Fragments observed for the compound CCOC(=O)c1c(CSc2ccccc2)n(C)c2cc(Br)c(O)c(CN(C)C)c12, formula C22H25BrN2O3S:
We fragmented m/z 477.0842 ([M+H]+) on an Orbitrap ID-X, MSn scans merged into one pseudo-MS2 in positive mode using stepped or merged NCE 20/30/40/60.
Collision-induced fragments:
432.0259=65% <C20H19BrNO3S+>; 323.0146=52%; 293.9756=93% <C12H9BrNO3+>; 278.9885=100%; 265.9806=41% <C11H9BrNO2+>; 250.9935=77%; 249.9857=30% <C11H9BrNO+>; 144.0806=30%
